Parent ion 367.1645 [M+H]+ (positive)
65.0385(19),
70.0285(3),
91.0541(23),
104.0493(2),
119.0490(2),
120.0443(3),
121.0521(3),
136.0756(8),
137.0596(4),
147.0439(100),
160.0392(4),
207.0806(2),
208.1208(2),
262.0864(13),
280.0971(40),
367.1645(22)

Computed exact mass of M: 366.1580. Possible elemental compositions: C16H31ClN2OS2 (+1.6 ppm), C21H22N2O4 (-2.0 ppm), C14H28ClN4O3P (-4.2 ppm), C19H21F3N2O2 (+4.7 ppm); 39 CHNOPSFCl formulas within 5 ppm. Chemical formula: C21H22N2O4. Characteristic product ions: 91.0541 = benzyl/tropylium. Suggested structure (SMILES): Cc1c(NC(=O)c2ccc3c(c2)CCO3)cccc1C(=O)N1CCOCC1. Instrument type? Orbitrap ID-X, MSn scans merged into one pseudo-MS2. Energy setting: stepped or merged NCE 15/20/40/60.
